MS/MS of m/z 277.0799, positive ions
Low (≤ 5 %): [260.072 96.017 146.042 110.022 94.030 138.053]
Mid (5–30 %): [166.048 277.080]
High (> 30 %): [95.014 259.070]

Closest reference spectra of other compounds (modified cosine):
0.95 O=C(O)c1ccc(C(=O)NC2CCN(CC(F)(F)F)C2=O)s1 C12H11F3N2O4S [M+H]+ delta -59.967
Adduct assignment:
[M+H]+
Write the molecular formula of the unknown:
C11H11F3N2O3
Fragment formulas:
259.070 C11H10F3N2O2+, 166.048 C6H7F3NO+
What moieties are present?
amide; lactam; furan; trifluoromethyl
Structure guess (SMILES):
O=C(NC1CCN(CC(F)(F)F)C1=O)c1ccoc1
Instrument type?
Bruker timsTOF Pro 2
Which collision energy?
20/40/60 eV combined
Collision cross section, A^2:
153.6
